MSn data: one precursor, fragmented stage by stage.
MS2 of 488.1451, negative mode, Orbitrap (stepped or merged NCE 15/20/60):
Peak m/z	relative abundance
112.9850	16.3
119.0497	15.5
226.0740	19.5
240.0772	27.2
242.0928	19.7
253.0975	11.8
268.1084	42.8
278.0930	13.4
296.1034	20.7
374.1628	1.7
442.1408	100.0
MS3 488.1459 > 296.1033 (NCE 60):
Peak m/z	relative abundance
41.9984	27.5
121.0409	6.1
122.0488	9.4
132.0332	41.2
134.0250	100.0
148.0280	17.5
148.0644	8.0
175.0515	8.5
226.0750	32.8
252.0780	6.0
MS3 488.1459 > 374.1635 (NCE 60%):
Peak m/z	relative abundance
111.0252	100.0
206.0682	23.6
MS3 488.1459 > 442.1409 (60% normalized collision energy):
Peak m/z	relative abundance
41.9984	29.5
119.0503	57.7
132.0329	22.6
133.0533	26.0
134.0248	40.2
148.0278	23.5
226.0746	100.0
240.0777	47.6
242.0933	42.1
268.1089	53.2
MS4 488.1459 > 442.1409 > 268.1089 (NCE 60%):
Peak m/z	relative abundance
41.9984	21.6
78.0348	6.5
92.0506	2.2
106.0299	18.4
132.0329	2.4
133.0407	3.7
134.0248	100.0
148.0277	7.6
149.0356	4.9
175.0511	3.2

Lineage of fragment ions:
C26H22N3O7- -(C10H8O4)-> C16H14N3O3-
C26H22N3O7- -(C3NO4)-> C23H22N2O3-
C26H22N3O7- -(CH2O2)-> C25H20N3O5- -(C10H6O3)-> C15H14N3O2-
{"adduct": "[M+HCOO]-", "formula": "C25H21N3O5", "smiles": "CC1Oc2ccc(NC(=O)c3cccc(NC(=O)C4Cc5ccccc5O4)c3)cc2NC1=O"}
